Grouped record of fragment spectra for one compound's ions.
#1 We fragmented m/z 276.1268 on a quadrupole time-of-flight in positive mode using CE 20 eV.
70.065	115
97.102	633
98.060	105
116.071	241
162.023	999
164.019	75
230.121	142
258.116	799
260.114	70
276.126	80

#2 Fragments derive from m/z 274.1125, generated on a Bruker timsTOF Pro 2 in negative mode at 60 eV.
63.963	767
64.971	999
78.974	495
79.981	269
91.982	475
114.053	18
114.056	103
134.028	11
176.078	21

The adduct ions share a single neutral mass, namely 275.1195 from 276.1268 as [M+H]+, 275.1198 from 274.1125 as [M-H]-.
Give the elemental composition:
C12H21NO4S
Fragmentation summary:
from the [M-H]- precursor, 91.982 CH2NO2S-; 79.981 H2NO2S-; 78.974 HNO2S-; 64.971 HO2S-; 63.963 O2S-
Inferred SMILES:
OC(=O)C1CCN(S(=O)(=O)CC2CCCCC2)C1
